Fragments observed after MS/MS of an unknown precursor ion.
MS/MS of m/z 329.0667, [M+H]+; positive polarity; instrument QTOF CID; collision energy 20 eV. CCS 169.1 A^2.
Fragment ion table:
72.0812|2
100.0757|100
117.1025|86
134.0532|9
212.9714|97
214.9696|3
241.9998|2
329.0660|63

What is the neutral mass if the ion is [M+H]+? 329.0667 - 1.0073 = 328.0594 Da.
Allowing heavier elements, C14H18BrFN2O fits at +2.3 ppm (RDBE 6).
Top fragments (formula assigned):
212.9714 C9H7BrF+, loss of C5H12N2O
134.0532 C9H7F+, loss of C5H12BrN2O
117.1025 C5H13N2O+, loss of C9H6BrF
100.0757 C5H10NO+, loss of C9H9BrFN
Record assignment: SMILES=CC(C)(CNC1CCc2c(F)cc(Br)cc21)C(N)=O; formula=C14H18BrFN2O
